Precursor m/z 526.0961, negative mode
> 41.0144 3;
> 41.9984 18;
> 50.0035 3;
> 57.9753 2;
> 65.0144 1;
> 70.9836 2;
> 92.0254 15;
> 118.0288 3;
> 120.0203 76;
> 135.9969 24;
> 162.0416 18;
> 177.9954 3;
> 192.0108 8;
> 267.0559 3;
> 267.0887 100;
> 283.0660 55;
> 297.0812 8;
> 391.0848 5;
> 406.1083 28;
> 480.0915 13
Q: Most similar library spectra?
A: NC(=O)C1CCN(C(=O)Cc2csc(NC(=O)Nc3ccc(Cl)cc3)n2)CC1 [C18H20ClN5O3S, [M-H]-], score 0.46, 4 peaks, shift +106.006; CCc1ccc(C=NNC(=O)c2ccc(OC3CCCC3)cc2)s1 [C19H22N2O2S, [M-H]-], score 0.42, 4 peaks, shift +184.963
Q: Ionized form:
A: [M+HCOO]-
Q: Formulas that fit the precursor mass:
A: C23H20ClN5O3S (+0.7 ppm), C20H27Cl2FNO5P (-1.9 ppm), C18H20N5O9P (-4.1 ppm), C14H16F4N9O4P (-4.2 ppm); 203 CHNOPSFCl formulas within 5 ppm
Q: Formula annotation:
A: C23H20ClN5O3S
Q: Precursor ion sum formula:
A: C24H21ClN5O5S-
Q: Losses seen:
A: CH2O2 (formic acid from the adduct) to 480.0915
Q: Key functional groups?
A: amide; methoxy; thioether; benzene ring; pyrimidine; aryl chloride
Q: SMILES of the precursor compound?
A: Cc1ccc(Cn2c(SCC(=O)Nc3ccc(OC)c(Cl)c3)nc3nccnc3c2=O)cc1
Q: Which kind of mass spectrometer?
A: Orbitrap ID-X, MSn scans merged into one pseudo-MS2
Q: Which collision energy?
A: NCE 15/20/40/60 merged
